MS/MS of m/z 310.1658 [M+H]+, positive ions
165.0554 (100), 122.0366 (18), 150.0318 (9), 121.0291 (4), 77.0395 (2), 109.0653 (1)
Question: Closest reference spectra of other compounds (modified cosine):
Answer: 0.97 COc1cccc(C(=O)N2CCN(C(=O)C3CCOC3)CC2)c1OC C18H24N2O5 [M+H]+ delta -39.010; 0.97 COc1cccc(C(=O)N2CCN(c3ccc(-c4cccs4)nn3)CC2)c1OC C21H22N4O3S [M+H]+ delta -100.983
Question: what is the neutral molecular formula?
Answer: C16H23NO5
Question: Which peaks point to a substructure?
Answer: 77.0395 = phenyl
Question: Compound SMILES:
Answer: COc1cccc(C(=O)NC(C)(C)C(C)(C)C(=O)O)c1OC
Question: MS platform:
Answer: Bruker timsTOF Pro 2
Question: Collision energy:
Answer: 40 eV
Question: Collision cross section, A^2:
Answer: 169.9
